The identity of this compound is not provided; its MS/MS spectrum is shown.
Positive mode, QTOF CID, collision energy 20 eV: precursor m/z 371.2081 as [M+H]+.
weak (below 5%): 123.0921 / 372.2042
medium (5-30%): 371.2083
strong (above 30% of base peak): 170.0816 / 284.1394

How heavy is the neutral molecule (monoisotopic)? 370.2005. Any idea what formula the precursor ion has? C20H27N4O3+. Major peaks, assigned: 284.1394 C16H18N3O2+, 170.0816 C8H12NO3+. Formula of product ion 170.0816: C8H12NO3+. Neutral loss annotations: C4H9NO (morpholine) to 284.1394. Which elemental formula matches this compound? C20H26N4O3. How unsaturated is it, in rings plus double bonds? 10. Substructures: amide; tertiary amine; nitrile; benzene ring; piperazine; morpholine. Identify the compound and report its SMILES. C(#N)c1ccc(CN2CCN(C(=O)CCC(=O)N3CCOCC3)CC2)cc1.
